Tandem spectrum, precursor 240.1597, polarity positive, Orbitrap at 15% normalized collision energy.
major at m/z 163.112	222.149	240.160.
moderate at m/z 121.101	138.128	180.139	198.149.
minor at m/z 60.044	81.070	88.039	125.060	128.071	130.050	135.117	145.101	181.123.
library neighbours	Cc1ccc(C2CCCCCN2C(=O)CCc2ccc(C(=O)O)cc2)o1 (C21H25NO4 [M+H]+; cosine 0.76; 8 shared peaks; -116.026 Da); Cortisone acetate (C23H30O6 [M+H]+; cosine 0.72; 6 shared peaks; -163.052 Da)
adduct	[M+H]+
neutral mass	239.1521
formula	C13H21NO3
fragments	222.149 C13H20NO2+, 180.139 C11H18NO+, 163.112 C11H15O+
rdbe	4
class	Amino acids, peptides, and analogues
smiles	CCCC=CC=CCC(CC(=O)O)NC(C)=O
name	(5E,7E)-3-acetamidoundeca-5,7-dienoic acid
